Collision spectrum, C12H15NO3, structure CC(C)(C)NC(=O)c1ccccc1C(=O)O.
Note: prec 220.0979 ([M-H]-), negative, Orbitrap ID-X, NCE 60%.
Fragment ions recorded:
m/z: 41.9981 | rel: 100.0 | ann: CNO-
m/z: 119.0495 | rel: 15.4
m/z: 120.0446 | rel: 15.4
